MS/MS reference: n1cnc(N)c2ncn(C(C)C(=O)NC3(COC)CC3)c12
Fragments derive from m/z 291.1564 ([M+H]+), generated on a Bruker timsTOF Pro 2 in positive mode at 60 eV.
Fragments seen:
-----
92.025/12.3
94.041/13.4
108.057/3.4
109.052/5.3
118.041/4.2
119.036/92.7
131.036/2.1
135.067/6.4
136.062/100.0
145.052/7.7
148.063/10.9
162.078/23.1
-----
